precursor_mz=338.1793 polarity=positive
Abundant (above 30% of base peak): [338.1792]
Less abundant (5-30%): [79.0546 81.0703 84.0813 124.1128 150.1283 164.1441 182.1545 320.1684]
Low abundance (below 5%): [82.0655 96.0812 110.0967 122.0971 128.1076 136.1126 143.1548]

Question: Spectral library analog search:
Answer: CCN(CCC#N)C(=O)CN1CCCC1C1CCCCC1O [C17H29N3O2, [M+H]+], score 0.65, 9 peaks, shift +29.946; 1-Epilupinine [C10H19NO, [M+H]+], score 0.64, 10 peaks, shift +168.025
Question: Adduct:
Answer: [M+H]+
Question: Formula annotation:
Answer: C18H27NO3S
Question: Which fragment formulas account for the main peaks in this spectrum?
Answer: 320.1684 C18H26NO2S+, 182.1545 C11H20NO+, 164.1441 C11H18N+, 124.1128 C8H14N+, 84.0813 C5H10N+
Question: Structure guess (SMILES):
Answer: Cc1ccc(S(=O)(=O)C2CCN(C3CCCCC3O)CC2)cc1
Question: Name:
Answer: rac-(1R,2R)-2-[4-(4-methylbenzenesulfonyl)piperidin-1-yl]cyclohexan-1-ol
Question: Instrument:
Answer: Bruker timsTOF Pro 2
Question: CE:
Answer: 20/40/60 eV combined
Question: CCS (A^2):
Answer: 179.4
